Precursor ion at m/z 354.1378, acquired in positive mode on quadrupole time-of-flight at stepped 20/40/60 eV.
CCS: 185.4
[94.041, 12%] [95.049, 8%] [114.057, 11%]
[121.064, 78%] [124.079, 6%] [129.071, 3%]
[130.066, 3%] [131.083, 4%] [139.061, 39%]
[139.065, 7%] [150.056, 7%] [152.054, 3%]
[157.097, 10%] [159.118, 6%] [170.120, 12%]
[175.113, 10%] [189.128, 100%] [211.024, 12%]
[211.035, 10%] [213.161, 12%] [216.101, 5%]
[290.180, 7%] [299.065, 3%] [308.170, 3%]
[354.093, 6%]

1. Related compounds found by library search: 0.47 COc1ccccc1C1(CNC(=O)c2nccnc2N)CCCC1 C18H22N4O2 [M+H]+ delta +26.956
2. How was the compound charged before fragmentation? [M+H]+
3. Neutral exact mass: 353.1297
4. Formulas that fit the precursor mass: C18H19N5OS (-1.4 ppm), C17H23NO5S (+2.3 ppm), C19H20N3O2P (+3.4 ppm), C13H23NO10 (-4.7 ppm), C14H27NO5S2 (-7.2 ppm); 69 CHNOPSFCl formulas within 10 ppm
5. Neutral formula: C17H23NO5S
6. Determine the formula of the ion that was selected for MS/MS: C17H24NO5S+
7. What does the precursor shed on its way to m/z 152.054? C9H14O5
8. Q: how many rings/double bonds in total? 7
9. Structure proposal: O=C(O)CC1CCCCN1S(=O)(=O)CCc1ccc2c(c1)CCO2
